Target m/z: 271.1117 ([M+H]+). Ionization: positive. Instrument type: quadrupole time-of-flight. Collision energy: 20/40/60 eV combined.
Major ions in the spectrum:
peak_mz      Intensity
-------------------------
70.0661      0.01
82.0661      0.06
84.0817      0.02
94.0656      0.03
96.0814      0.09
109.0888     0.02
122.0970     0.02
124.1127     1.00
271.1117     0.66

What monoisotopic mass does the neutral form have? 270.1038. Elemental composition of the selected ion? C12H19N2O3S+. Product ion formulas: 124.1127 C8H14N+, 96.0814 C6H10N+, 82.0661 C5H8N+. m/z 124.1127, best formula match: C8H14N+. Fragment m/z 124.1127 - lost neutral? C4H5NO3S. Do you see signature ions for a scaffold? 84.0817 = tetrahydropyridinium (piperidine type). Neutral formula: C12H18N2O3S. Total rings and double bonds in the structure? 5. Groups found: tertiary amine, sulfonamide, piperidine, furan. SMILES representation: C=CCN1CCC(NS(=O)(=O)c2ccco2)CC1.
